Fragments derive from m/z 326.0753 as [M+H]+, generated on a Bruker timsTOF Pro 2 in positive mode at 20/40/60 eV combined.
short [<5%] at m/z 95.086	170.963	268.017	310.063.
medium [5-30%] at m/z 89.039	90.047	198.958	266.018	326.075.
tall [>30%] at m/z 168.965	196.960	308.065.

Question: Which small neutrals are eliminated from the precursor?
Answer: H2O (water) to 308.065
Question: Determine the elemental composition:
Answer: C15H20BrNO2
Question: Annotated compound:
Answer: 1-[1-(3-bromo-5-methylbenzoyl)pyrrolidin-2-yl]propan-2-ol
Question: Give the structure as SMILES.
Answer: Cc1cc(Br)cc(C(=O)N2CCCC2CC(C)O)c1
